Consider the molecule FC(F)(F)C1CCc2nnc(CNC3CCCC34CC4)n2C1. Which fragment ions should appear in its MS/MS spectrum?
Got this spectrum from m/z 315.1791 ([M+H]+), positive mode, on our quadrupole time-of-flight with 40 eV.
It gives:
Large, >30%: 192.0751; 204.0750 | Medium, 5-30%: 67.0542; 95.0858; 221.1014 | Small, <5%: 93.0697; 130.0465; 172.0692
